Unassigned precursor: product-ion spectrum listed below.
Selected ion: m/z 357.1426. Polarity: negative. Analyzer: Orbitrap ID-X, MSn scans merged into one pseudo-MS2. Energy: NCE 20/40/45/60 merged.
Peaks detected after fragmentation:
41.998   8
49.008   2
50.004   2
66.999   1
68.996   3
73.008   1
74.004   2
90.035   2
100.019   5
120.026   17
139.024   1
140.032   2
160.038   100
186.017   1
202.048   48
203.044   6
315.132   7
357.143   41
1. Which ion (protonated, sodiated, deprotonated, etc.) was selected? [M-H]-
2. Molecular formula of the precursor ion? C17H20F3N2O3-
3. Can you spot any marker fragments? 41.998 = cyanate
4. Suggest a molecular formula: C17H21F3N2O3
5. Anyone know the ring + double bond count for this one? 7
6. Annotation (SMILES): FC(F)(F)c1cc(NC(C)=O)cc(C(=O)NC2CCC(CO)CC2)c1
